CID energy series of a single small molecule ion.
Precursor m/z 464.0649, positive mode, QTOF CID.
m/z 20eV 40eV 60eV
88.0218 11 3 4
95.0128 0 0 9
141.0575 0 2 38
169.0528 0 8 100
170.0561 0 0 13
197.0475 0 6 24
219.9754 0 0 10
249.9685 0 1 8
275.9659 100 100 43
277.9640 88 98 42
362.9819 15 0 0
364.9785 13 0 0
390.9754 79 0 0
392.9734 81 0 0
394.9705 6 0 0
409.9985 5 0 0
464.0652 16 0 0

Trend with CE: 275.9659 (C12H7BrNO2+) dominant early, 169.0528 (C11H7NO+) dominant late.
Which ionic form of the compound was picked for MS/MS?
[M+H]+
Note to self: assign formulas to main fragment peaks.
390.9754 C16H12BrN2O3S+, 275.9659 C12H7BrNO2+, 219.9754 C10H7BrN+, 197.0475 C12H7NO2+, 169.0528 C11H7NO+, 88.0218 C3H6NS+
What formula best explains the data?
C20H22BrN3O3S
Structural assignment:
CC(C)(C)NC(=O)C1CSCN1C(=O)c1ccc(Oc2cccc(Br)c2)nc1
Name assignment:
3-[6-(3-bromophenoxy)pyridine-3-carbonyl]-N-tert-butyl-1,3-thiazolidine-4-carboxamide
